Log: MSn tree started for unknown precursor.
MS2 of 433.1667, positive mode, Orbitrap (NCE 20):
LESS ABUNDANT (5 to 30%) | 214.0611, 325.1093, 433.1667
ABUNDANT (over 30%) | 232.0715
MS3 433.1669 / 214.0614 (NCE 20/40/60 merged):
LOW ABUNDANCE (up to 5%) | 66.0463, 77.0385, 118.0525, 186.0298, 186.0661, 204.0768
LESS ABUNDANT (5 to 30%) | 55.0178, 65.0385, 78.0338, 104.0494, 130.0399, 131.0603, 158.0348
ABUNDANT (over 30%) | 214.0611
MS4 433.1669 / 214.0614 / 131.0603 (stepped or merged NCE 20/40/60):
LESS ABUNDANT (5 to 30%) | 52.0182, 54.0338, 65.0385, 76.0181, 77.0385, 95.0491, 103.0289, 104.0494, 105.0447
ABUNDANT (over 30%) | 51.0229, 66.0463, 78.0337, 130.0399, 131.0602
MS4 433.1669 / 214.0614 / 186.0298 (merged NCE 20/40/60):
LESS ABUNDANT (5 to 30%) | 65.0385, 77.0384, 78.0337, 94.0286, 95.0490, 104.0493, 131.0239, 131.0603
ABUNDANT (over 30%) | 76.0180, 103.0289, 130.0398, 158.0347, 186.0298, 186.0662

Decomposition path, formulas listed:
C24H22FN4O3+, minus C13H14FNO gives C11H8N3O2+, minus C2H4 gives C9H4N3O2+
Ionization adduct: [M+H]+
Q: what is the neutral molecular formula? C24H21FN4O3
Translate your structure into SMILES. C1CC(=O)C2=C(C1)Nc1c(C(=O)Nc3ccc(F)cc3)cnn1C2c1ccc(OC)cc1
Identified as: N-(4-FLUOROPHENYL)-9-(4-METHOXYPHENYL)-8-OXO-4H,5H,6H,7H,8H,9H-PYRAZOLO[3,2-B]QUINAZOLINE-3-CARBOXAMIDE
